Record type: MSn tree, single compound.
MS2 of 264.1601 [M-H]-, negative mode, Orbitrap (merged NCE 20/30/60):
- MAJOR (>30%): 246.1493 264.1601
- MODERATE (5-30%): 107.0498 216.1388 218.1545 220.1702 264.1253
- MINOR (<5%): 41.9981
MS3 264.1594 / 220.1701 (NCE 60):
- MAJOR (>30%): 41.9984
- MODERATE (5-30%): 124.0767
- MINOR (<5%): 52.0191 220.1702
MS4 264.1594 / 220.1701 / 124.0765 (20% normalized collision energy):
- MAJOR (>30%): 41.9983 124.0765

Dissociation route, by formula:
C15H22NO3-, minus CO2 gives C14H22NO-, minus C7H12 gives C7H10NO-
Formula	C15H23NO3
Smiles	OC(=O)C1CC=CCC1C(=O)NC1CCC(C)CC1
